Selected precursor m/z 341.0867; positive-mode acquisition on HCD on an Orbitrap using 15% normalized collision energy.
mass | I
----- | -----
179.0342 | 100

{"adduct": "[M+H]+", "neutral_mass": "340.0794", "formula": "C15H16O9", "precursor_ion": "C15H17O9+", "name": "Daphnetin-8-glucoside", "smiles": "O(c1c(O)ccc2ccc(=O)oc12)C1OC(CO)C(O)C(O)C1O"}
